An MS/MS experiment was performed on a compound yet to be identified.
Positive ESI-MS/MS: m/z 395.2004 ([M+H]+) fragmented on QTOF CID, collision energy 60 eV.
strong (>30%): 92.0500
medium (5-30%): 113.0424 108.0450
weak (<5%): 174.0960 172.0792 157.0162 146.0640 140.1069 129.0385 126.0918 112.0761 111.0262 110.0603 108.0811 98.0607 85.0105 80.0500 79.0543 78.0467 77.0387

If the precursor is [M+H]+, then M = 395.2004 - 1.0073 = 394.1931 Da.
Mass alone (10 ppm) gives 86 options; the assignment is C20H30N2O4S, error +1.3 ppm, RDBE 7.
Observed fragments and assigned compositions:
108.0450 C6H6NO+, loss of C14H25NO3S
92.0500 C6H6N+, loss of C14H25NO4S
79.0543 C6H7+, loss of C14H24N2O4S
78.0467 C6H6+, loss of C14H25N2O4S
Formula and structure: C20H30N2O4S; CCC(C)(CO)C(=O)N1CCOC2(CCS(=O)(=Nc3ccccc3)CC2)C1
